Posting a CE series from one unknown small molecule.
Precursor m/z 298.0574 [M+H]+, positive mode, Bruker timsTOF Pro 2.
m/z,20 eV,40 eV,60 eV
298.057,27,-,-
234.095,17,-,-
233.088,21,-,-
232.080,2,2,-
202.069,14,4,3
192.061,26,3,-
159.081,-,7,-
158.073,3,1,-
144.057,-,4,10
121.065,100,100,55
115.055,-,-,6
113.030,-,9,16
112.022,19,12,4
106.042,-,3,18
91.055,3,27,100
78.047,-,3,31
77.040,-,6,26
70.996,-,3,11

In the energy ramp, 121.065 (C8H9O+) starts as the base peak and 91.055 (C7H7+) ends as it.
{"fragments": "121.065 C8H9O+; 113.030 C5H7NS+; 112.022 C5H6NS+; 106.042 C7H6O+; 91.055 C7H7+; 78.047 C6H6+; 77.040 C6H5+", "formula": "C13H15NO3S2", "smiles": "COc1cccc(CS(=O)(=O)Cc2csc(C)n2)c1"}
